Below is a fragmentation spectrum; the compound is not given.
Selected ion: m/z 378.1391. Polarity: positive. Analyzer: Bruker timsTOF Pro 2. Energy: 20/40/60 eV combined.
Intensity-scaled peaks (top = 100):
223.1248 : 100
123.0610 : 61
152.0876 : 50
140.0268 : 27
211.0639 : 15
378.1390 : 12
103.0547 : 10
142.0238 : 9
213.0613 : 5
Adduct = [M+H]+
Formula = C19H21ClFN3O2
Rdbe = 10
Groups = amide, tertiary amine, benzene ring, aryl fluoride, aryl chloride
Smiles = CN(CC(=O)NCCc1ccc(F)cc1)CC(=O)Nc1ccc(Cl)cc1
